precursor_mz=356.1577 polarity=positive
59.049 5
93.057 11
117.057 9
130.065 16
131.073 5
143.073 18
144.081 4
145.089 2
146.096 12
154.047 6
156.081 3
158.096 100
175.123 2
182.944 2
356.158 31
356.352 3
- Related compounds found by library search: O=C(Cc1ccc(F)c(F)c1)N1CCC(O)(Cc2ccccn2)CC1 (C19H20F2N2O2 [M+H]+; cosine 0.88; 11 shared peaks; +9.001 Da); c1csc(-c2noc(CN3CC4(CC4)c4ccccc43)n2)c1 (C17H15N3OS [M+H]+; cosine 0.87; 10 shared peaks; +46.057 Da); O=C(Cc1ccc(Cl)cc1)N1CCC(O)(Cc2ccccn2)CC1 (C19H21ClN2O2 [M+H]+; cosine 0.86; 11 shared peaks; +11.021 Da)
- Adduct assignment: [M+H-H2O]+
- What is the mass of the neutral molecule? 373.1613
- Elemental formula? C17H22F3N3O3
- Candidate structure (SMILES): C(=O)(N1CCC(O)(Cc2ccccn2)CC1)C(C)(C)NC(=O)C(F)(F)F
- MS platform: Orbitrap ID-X
- Energy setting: stepped or merged NCE 20/45/60
